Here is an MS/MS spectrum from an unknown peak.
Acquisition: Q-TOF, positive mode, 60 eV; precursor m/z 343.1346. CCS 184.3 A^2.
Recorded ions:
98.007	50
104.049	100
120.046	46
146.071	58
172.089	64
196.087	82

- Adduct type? [M+H]+
- Formula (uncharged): C16H18N6OS
- SMILES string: CCc1nsc(N2CC(O)CC2c2n[nH]c(-c3ccccc3)n2)n1
